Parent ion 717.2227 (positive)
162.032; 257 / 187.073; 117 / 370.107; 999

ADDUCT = [2M+Na]+
FORMULA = C18H18FNO5
FRAGMENTS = 370.107 C18H18FNNaO5+; 187.073 C10H12NaO2+; 162.032 C7H6FNNaO+
NAME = 3-(3,4-dimethoxyphenyl)-3-[(3-fluorophenyl)formamido]propanoic acid
SMILES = COc1ccc(C(CC(=O)O)NC(=O)c2cccc(F)c2)cc1OC
INSTRUMENT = Bruker timsTOF Pro 2
COLLISION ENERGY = 40 eV
CCS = 266.0
